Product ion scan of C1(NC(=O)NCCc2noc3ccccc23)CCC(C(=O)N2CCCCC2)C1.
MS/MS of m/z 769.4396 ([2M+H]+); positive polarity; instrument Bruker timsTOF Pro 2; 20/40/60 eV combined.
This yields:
strong (>30%): 223.145 385.224
medium (5-30%): 163.088 180.138
